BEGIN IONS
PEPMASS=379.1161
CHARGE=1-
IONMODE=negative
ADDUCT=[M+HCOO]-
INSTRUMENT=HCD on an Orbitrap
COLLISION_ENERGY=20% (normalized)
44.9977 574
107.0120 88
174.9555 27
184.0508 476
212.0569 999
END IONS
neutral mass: 334.1178
candidate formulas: C17H14N6O2 (+0.2 ppm), C10H20F2N2O8 (-2.6 ppm), C16H24ClFO2S (+2.8 ppm), C8H23ClN6O4S (-3.3 ppm), C12H14F4N6O (+4.1 ppm); 40 CHNOPSFCl formulas within 5 ppm
formula: C17H14N6O2
precursor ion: C18H15N6O4-
fragments: 212.0569 C10H6N5O-
smiles: O=c1c2nnn(-c3ccccc3)c2ncn1Cc1cnoc1C1CC1
